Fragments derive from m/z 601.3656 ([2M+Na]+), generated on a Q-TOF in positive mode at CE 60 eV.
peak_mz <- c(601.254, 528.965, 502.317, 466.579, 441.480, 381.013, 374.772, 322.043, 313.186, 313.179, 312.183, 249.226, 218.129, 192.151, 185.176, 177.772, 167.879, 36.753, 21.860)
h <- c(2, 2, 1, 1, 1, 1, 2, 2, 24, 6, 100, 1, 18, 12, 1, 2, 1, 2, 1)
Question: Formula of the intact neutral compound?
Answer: C15H23N5O
Question: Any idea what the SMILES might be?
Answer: CCc1nnc(C2CCCN(Cc3n[nH]cc3C)C2C)o1
